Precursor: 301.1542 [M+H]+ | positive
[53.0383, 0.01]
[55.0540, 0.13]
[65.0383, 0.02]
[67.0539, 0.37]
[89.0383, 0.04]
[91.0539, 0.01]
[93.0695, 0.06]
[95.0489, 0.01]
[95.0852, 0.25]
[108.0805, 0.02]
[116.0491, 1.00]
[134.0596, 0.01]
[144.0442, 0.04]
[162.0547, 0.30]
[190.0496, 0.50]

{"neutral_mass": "300.1474", "formula": "C17H20N2O3", "fragments": "190.0496 C10H8NO3+, 162.0547 C9H8NO2+, 116.0491 C8H6N+, 95.0852 C7H11+, 67.0539 C5H7+", "smiles": "O=C(NC1CCC(CO)CC1)c1coc(-c2ccccc2)n1", "instrument": "Orbitrap ID-X", "collision_energy": "NCE 60%"}
